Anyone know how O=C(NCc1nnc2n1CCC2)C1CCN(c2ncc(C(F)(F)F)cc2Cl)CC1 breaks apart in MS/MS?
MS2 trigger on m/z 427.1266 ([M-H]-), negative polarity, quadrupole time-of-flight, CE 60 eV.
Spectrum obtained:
112.0007[23]  159.0162[50] [C6H2F3N2-]  159.0202[27]  194.9952[100] [C6H3ClF3N2-]
